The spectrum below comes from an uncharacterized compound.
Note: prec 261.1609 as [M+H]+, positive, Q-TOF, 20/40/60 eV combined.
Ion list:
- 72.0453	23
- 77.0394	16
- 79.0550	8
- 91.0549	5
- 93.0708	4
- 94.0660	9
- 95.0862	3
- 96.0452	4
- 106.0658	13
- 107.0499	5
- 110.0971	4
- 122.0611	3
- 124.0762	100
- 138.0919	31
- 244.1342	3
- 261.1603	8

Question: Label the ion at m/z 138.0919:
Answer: C8H12NO+
Question: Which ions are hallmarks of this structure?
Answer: 77.0394 = phenyl
Question: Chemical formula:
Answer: C15H20N2O2
Question: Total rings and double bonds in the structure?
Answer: 7
Question: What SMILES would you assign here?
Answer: Cc1ccc(O)c(NC(=O)C2C3CCC(C3)C2N)c1
